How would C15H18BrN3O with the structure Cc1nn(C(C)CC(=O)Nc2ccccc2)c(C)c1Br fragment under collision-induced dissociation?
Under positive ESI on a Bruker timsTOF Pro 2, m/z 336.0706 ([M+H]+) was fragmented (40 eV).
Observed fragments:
69.0338   468 "C4H5O+" / 77.0390   109 "C6H5+" / 92.0499   130 "C6H6N+" / 94.0654   1000 "C6H8N+" / 95.0604   21 "C5H7N2+" / 96.0682   61 "C5H8N2+" / 120.0451   276 "C7H6NO+" / 120.0814   42 "C8H10N+" / 122.0842   66 "C7H10N2+" / 144.0815   125 "C10H10N+" / 162.0923   883 "C10H12NO+" / 174.9875   336 "C5H8BrN2+" / 201.0026   188 "C7H10BrN2+" / 243.0125   43 "C9H12BrN2O+"
Collision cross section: 172.7
